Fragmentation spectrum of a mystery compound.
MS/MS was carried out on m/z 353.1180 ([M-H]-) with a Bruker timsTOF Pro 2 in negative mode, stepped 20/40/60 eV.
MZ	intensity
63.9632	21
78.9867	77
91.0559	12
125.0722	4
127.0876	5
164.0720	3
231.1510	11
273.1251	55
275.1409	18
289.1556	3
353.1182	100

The [M-H]- assignment implies a neutral mass of 353.1180 + 1.0073 = 354.1253 Da.
10 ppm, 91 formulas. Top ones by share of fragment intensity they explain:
C16H22N2O5S +0.9 ppm, 100%
C14H24F2N2O2S2 +1.6 ppm, 95%
C13H23FN2O6S -2.3 ppm, 100%
C11H23ClN6O3S +3.4 ppm, 100%
C10H23N6O4PS +3.9 ppm, 100%
Rather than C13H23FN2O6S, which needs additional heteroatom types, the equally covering C16H22N2O5S is selected (+0.9 ppm, RDBE 7).
Assign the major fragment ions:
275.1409 C15H19N2O3-, loss of CH2O2S
273.1251 C15H17N2O3-, loss of CH4O2S
231.1510 C14H19N2O-, loss of C2H2O4S
164.0720 C9H10NO2-, loss of C7H11NO3S
127.0876 C6H11N2O-, loss of C10H10O4S
125.0722 C6H9N2O-, loss of C10H12O4S
91.0559 C7H7-, loss of C9H14N2O5S
78.9867 CH3O2S-, loss of C15H18N2O3
63.9632 O2S-, loss of C16H21N2O3
Rough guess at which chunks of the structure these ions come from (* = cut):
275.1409 *N1CCCCC1C(=O)NCCc1cccc(C(=O)O)c1
273.1251 *N1CCCCC1C(=O)NCCc1cccc(C(=O)O)c1
231.1510 *c1cccc(CCNC(=O)C2CCCCN2*)c1
164.0720 *NCCc1cccc(C(=O)O)c1
These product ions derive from CS(=O)(=O)N1CCCCC1C(=O)NCCc1cccc(C(=O)O)c1, molecular formula C16H22N2O5S.
